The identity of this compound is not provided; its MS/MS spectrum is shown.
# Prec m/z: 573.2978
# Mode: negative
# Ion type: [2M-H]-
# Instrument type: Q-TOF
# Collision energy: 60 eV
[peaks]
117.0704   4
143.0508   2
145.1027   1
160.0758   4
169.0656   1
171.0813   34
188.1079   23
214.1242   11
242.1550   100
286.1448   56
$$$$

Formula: C17H21NO3
Propose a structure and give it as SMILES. N1(C(=O)C2(Cc3ccccc3)CCC2)CCC(C(=O)O)C1
